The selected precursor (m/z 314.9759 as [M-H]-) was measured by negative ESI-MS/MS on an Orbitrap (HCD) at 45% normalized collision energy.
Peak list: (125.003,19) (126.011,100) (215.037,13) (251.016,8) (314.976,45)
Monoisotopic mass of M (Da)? 315.9840
Determine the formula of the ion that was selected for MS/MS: C12H9Cl2N2O2S-
Interpret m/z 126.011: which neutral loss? C6H4ClNO2S
Composition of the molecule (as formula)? C12H10Cl2N2O2S
rdbe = 8
Detected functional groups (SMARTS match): aniline nitrogen, sulfonamide, benzene ring, aryl chloride
Enter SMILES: Nc1cc(S(=O)(=O)Nc2ccccc2Cl)ccc1Cl
